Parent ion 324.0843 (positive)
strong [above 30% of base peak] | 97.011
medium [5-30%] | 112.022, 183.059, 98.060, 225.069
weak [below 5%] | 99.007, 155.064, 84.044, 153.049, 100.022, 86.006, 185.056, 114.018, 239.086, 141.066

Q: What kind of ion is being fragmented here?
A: [M+H]+
Q: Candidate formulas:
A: C14H17N3O2S2 (+2.5 ppm), C10H13F3N5O2P (+3.5 ppm), C19H11F2NO2 (+3.8 ppm); 72 CHNOPSFCl formulas within 10 ppm
Q: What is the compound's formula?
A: C14H17N3O2S2
Q: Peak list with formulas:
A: 225.069 C10H13N2O2S+; 183.059 C8H11N2OS+; 112.022 C5H6NS+; 98.060 C5H8NO+; 97.011 C5H5S+
Q: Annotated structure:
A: O=C(CN1CCOC(c2nccs2)C1)NCc1cccs1
Q: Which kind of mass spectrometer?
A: Bruker timsTOF Pro 2
Q: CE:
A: 40 eV
Q: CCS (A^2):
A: 173.2
